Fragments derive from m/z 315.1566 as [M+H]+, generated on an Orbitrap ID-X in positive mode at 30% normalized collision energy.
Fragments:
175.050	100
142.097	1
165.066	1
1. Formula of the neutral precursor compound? C15H18N6O2
2. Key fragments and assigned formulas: 175.050 C9H7N2O2+
3. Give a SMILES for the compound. c1cc2[nH]c(=O)n(C)c2cc1C(=O)NCc1nc(C(C)C)n[nH]1
